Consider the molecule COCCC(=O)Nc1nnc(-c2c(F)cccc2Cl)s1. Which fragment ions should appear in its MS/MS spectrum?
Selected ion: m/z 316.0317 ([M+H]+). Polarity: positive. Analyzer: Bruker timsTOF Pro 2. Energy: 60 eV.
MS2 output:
peak 75.0019 / 57; peak 108.0253 / 18; peak 123.9952 / 28; peak 136.0438 / 20; peak 143.0067 / 21; peak 144.0017 / 45; peak 154.9939 / 62; peak 156.0015 / 100; peak 160.9631 / 15; peak 171.0128 / 16; peak 187.9738 / 26; peak 229.9954 / 21 [C8H6ClFN3S+]
